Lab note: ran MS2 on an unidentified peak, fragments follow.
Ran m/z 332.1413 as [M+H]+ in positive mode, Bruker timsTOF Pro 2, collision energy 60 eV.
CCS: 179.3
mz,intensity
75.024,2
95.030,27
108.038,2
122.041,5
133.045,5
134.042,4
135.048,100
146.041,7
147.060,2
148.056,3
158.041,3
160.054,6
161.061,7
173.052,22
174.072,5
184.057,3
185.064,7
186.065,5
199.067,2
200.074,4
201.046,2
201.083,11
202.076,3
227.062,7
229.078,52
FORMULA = C17H18FN3O3
GROUPS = ester, amide, methoxy, benzene ring, pyrazole, aryl fluoride
SMILES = COC(=O)CCNC(=O)c1nn(-c2ccc(F)cc2)c2c1CCC2
